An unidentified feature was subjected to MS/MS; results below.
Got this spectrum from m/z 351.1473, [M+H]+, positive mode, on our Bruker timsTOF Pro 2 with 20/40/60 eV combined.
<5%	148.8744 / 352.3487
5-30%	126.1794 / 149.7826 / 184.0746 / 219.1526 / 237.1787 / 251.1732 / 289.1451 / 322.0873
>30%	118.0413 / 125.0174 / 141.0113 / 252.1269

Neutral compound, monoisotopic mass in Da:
350.1397
Parent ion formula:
C18H24ClN2O3+
Top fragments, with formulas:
289.1451 C17H22ClN2+
Which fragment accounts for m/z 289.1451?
C17H22ClN2+
The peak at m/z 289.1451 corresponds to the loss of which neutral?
CH2O3
Molecular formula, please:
C18H23ClN2O3
Calculate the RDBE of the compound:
8
functional_groups:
amide, alcohol, benzene ring, pyrrolidine, aryl chloride
Give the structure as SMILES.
CC(=O)N1CC(O)CC1C(=O)NC1(c2cccc(Cl)c2)CCCC1
